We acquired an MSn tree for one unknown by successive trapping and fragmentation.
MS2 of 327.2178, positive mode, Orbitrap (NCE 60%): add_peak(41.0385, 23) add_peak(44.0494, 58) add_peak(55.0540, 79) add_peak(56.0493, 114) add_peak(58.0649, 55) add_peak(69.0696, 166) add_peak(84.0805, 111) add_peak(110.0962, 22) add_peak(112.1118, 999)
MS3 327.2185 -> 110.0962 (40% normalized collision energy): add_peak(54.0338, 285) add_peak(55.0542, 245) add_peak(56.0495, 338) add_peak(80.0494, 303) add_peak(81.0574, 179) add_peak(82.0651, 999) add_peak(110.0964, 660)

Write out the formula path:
C19H27N4O+ -(C12H15N3O)-> C7H12N+
{"adduct": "[M+H]+", "formula": "C19H26N4O", "smiles": "Cc1cccc(C)c1NC(=O)c1cnn(CCN2CCCCC2)c1"}
